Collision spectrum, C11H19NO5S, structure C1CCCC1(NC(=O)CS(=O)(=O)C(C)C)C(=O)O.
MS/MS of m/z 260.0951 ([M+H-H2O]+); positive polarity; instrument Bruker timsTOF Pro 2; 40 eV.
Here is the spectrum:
84.0812 | 999 C5H10N+
108.0831 | 49
124.0764 | 96 C7H10NO+
125.0855 | 144
CCS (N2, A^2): 156.5
